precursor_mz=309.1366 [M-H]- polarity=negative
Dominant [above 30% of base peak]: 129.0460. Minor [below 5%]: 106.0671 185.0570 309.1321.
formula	C17H18N4O2
fragments	129.0460 C8H5N2-; 106.0671 C7H8N-
smiles	Cc1noc(C)c1C(C)CNC(=O)c1ccc2nccnc2c1
instrument	Bruker timsTOF Pro 2
collision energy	40 eV
ccs	178.4
